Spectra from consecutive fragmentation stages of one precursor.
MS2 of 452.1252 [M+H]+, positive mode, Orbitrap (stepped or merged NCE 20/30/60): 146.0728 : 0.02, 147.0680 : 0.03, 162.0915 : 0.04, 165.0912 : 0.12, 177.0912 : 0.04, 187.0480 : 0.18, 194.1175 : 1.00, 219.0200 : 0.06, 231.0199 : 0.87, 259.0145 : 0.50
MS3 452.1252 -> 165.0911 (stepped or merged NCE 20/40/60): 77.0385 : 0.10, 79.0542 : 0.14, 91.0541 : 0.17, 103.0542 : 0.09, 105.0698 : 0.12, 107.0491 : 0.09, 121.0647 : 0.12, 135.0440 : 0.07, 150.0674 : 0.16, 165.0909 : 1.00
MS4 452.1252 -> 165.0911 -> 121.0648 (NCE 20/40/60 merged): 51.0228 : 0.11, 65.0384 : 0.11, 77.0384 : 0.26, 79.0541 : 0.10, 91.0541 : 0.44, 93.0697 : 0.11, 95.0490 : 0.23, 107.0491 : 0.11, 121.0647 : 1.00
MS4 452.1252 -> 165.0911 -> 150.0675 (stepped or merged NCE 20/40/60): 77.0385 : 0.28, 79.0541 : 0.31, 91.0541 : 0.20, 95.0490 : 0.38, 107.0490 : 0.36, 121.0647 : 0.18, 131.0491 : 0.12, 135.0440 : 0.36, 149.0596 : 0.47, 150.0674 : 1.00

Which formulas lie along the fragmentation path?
C21H21F3N3O3S+ -(C11H8F3N3OS)-> C10H13O2+ -(C2H4O)-> C8H9O+
C21H21F3N3O3S+ -(C11H8F3N3OS)-> C10H13O2+ -(CH3)-> C9H10O2+
Elemental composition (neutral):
C21H20F3N3O3S
Any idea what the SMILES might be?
COc1cc2c(cc1OC)CN(C(=O)CSc1nc(C)cc(C(F)(F)F)c1C#N)CC2
